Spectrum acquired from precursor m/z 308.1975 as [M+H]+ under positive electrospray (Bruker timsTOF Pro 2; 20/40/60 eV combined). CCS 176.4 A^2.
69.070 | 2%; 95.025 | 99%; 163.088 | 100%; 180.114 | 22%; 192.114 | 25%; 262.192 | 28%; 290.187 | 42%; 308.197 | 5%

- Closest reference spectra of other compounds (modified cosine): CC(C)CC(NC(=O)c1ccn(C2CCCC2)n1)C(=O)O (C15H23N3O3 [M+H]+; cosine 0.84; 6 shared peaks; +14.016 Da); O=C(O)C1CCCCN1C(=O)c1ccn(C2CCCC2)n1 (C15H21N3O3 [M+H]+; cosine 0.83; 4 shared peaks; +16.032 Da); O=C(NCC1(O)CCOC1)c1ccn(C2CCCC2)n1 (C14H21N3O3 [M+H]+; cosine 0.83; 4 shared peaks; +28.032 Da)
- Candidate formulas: C16H25N3O3 (+2.1 ppm), C14H30NO4P (-3.3 ppm), C16H28ClF2N (+7.8 ppm), C13H29N3O3S (-8.9 ppm); 14 CHNOPSFCl formulas within 10 ppm
- Assigned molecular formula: C16H25N3O3
- Formula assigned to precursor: C16H26N3O3+
- Determine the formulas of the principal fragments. 290.187 C16H24N3O2+, 262.192 C15H24N3O+, 192.114 C10H14N3O+, 180.114 C9H14N3O+, 163.088 C9H11N2O+, 95.025 C4H3N2O+
- Identify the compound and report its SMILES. CCC(CC)(CNC(=O)c1ccn(C2CCCC2)n1)C(=O)O
